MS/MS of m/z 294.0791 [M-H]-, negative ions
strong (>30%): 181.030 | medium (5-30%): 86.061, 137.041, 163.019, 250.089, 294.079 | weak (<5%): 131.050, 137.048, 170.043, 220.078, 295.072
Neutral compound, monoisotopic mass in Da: 295.0856
Give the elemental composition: C14H14FNO5
What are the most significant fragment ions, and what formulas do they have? 250.089 C13H13FNO3-, 137.041 C8H6FO-, 86.061 C4H8NO-
Resolved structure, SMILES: O=C(O)C1COCCN1C(=O)C1Cc2cc(F)ccc2O1
Instrument: Bruker timsTOF Pro 2
CE: 20 eV
Collision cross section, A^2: 242.6
